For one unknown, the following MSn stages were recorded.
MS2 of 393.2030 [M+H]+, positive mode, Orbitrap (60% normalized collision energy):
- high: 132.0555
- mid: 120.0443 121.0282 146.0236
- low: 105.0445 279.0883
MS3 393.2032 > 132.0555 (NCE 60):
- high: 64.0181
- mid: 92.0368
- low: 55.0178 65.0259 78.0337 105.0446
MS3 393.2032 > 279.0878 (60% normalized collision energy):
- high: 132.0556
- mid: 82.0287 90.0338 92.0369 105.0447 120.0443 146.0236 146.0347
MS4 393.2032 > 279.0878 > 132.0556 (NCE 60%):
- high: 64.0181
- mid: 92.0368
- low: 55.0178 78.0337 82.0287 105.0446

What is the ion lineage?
C21H25N6O2+ -(C14H19N3O2)-> C7H6N3+
C21H25N6O2+ -(C6H14N2)-> C15H11N4O2+ -(C8H5NO2)-> C7H6N3+
1. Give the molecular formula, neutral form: C21H24N6O2
2. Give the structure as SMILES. CCN1CCN(C(=O)c2ccc(NC(=O)c3nc(C)nc4[nH]ccc34)cc2)CC1
